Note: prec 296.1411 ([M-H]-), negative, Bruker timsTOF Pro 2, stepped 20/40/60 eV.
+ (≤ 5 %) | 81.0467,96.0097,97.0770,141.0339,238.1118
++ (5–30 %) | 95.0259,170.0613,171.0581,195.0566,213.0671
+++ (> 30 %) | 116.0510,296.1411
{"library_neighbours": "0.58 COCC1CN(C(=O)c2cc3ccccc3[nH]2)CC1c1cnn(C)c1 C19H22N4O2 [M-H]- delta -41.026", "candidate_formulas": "C17H19N3O2 (+2.2 ppm), C15H24NO3P (-3.4 ppm), C10H16FN9O (+7.4 ppm), C10H24FN5S2 (+9.0 ppm); 21 CHNOPSFCl formulas within 10 ppm", "formula": "C17H19N3O2", "fragments": "170.0613 C11H8NO-; 116.0510 C8H6N-; 95.0259 C4H3N2O-", "smiles": "C#Cc1cccc(NC(=O)CCc2nc(C(C)(C)C)no2)c1"}
